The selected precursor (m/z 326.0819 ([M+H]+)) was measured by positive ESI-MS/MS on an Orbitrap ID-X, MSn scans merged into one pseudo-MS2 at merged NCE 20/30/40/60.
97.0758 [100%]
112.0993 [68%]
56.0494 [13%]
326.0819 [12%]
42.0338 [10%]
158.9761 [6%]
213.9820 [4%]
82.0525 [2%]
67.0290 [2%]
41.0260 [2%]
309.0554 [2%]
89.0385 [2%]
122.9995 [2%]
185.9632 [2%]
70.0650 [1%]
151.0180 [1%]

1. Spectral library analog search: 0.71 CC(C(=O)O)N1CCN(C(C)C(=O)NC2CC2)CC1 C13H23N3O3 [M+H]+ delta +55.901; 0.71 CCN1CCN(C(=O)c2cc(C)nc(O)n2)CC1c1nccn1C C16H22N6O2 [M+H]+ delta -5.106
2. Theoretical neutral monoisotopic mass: 325.0749
3. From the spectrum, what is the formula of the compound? C15H17Cl2N3O
4. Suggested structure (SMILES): COc1c(C(C#N)N2N=C(C)CC2(C)C)ccc(Cl)c1Cl
